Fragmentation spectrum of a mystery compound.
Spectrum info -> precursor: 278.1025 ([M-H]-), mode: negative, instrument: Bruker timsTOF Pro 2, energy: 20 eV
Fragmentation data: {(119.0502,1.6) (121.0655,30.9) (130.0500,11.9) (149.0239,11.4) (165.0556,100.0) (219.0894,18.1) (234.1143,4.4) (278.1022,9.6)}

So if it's [M-H]-, the molecule itself is 278.1025 + 1.0073 = 279.1098 Da.
Q: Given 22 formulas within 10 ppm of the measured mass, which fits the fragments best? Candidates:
C8H18N5O4P +0.5 ppm, 91%
C12H19F2NO2S -2.4 ppm, 98%
C14H17NO5 -3.2 ppm, 98%
Coverage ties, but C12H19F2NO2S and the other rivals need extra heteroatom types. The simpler C14H17NO5 is right (-3.2 ppm; RDBE 7).
MS2 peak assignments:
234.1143 C13H16NO3-, loss of carbon dioxide (CO2)
219.0894 C12H13NO3-, loss of C2H3O2
130.0500 C5H8NO3-, loss of C9H8O2
121.0655 C8H9O-, loss of C6H7NO4
Cleaved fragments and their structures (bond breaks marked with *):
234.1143 *C1COCCN1C(=O)C(OC)c1ccccc1
219.0894 *OC(C(=O)N1CCOCC1*)c1ccccc1
130.0500 *N1CCOCC1C(=O)O
121.0655 *C(OC)c1ccccc1
It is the C14H17NO5 compound drawn as COC(C(=O)N1CCOCC1C(=O)O)c1ccccc1.
